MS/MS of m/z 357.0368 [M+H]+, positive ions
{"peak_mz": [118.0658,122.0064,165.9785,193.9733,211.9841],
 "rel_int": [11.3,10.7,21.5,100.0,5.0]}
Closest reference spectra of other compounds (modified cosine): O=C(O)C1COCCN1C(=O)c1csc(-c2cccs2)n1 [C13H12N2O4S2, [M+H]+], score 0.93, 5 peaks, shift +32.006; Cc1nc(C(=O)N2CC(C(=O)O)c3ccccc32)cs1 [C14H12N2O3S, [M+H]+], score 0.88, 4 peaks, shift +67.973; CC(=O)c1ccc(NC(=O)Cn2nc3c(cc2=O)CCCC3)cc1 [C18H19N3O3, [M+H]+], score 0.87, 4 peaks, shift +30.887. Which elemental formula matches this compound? C17H12N2O3S2. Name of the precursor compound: 1-[2-(thiophen-3-yl)-1,3-thiazole-4-carbonyl]-2,3-dihydro-1H-indole-3-carboxylic acid. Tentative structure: O=C(O)C1CN(C(=O)c2csc(-c3ccsc3)n2)c2ccccc21. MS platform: Bruker timsTOF Pro 2. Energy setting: 40 eV. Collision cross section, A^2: 176.8.
